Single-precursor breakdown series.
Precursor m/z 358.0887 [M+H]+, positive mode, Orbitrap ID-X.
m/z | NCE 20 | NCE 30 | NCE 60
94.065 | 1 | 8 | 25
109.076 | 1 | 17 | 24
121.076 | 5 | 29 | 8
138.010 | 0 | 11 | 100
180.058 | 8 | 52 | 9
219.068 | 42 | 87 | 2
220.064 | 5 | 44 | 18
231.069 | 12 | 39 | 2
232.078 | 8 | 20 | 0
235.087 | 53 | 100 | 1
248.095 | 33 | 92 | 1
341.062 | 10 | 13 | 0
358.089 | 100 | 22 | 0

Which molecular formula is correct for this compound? C17H16ClN5S. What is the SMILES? CC(C)c1c(NCc2nc(C#N)cs2)cnn1-c1ccccc1Cl.
